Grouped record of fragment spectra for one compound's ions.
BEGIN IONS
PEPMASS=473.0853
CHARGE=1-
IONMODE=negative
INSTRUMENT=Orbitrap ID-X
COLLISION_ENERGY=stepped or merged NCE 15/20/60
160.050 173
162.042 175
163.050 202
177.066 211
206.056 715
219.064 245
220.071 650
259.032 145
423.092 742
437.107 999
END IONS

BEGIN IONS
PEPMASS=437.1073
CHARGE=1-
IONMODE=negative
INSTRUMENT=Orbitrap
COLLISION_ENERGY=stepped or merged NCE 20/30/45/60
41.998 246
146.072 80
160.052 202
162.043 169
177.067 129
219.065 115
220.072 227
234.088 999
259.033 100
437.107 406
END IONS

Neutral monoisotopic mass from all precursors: 438.1159 from 473.0853 as [M+Cl]-; 438.1146 from 437.1073 as [M-H]-.
{"formula": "C19H17F3N4O5", "fragments": "from the [M-H]- precursor, 234.088 C11H12N3O3-; 220.072 C10H10N3O3-; 160.052 C8H6N3O-; 146.072 C8H8N3-; 41.998 CNO-", "smiles": "COc1c(C)cnc2c1c(=O)n(CC(=O)Nc1ccc(OC(F)(F)F)cc1)c(=O)n2C"}
